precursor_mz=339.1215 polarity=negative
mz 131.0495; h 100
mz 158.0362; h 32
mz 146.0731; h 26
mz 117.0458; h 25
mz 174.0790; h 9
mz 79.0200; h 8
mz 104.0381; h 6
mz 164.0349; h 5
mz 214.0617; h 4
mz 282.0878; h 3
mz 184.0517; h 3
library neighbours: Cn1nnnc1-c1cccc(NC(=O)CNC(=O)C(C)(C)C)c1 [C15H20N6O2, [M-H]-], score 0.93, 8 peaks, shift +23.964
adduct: [M-H]-
formula: C16H16N6O3
fragments: 174.0790 C8H8N5-, 164.0349 C8H6NO3-, 131.0495 C9H7O-, 79.0200 C5H3O-
smiles: CC(NC(=O)c1ccco1)C(=O)Nc1cccc(-c2nnnn2C)c1
name: 2-[(furan-2-yl)formamido]-N-[3-(1-methyl-1H-1,2,3,4-tetrazol-5-yl)phenyl]propanamide
instrument: Bruker timsTOF Pro 2
collision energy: 40 eV
ccs: 184.7
